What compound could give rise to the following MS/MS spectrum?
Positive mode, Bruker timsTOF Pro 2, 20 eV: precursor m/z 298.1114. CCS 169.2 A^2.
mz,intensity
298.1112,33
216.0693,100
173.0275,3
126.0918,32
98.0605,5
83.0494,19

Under [M+H]+, neutral M equals 298.1114 - 1.0073 = 297.1041 Da.
Accurate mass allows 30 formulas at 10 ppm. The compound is C14H19NO4S (+2.2 ppm, 6 rings plus double bonds).
The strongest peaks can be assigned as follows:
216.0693 C9H14NO3S+, loss of C5H6O
126.0918 C7H12NO+, loss of C7H8O3S
98.0605 C5H8NO+, loss of C9H12O3S
83.0494 C5H7O+, loss of C9H13NO3S
Product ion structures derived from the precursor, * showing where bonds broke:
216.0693 *NCCOc1ccc(S(C)(=O)=O)cc1
126.0918 *CCNC(=O)C1CCC1
98.0605 *NC(=O)C1CCC1
83.0494 *C(=O)C1CCC1
Match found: C14H19NO4S / CS(=O)(=O)c1ccc(OCCNC(=O)C2CCC2)cc1
